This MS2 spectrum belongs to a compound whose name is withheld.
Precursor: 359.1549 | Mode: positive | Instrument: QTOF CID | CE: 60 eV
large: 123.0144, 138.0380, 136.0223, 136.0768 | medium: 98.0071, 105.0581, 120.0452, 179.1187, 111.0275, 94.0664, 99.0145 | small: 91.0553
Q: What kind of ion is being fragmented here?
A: [M+H]+
Q: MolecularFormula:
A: C18H22N4O2S
Q: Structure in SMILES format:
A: O=C(NC(c1nccs1)C1CC1)N1CCN(c2ccccc2O)CC1
